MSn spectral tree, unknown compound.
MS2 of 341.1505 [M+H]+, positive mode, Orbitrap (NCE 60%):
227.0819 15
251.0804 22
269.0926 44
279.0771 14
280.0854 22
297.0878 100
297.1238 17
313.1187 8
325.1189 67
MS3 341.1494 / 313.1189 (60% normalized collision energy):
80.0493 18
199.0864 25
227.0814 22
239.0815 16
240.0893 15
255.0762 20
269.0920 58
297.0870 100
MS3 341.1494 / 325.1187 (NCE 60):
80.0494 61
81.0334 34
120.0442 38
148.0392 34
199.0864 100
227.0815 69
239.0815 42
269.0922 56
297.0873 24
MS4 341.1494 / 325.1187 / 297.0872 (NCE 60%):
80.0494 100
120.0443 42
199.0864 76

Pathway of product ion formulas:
C19H21N2O4+, minus C2H4 gives C17H17N2O4+
C19H21N2O4+, minus CH4 gives C18H17N2O4+, minus C2H4 gives C16H13N2O4+
FORMULA	C19H20N2O4
SMILES	CCOc1ccc(-c2[nH]ncc2-c2ccc(OC)c(OC)c2)c(O)c1
